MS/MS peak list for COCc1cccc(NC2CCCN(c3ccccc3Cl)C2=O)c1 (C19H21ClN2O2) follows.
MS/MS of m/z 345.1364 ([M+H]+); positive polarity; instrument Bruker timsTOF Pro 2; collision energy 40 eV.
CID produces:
m/z (Th)	91.0547	106.0652	107.0731	117.0577	130.0657	132.0813	138.0110	140.0269	143.0735	144.0809	145.0887	157.0895	158.0970	160.1121	178.0425	180.0580	190.1232	285.1143
rel_int	0.09	0.13	0.21	0.18	0.26	0.38	0.09	0.32	0.96	0.50	0.27	0.09	1.00	0.16	0.97	0.72	0.62	0.16
ion	C7H7+	C7H8N+	C7H9N+	C8H7N+	C9H8N+	C9H10N+	C7H5ClN+	C7H7ClN+	C10H9N+	C10H10N+	C10H11N+	C11H11N+	C11H12N+	C11H14N+	C10H9ClN+	C10H11ClN+	C12H16NO+	C17H18ClN2+
CCS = 183.8
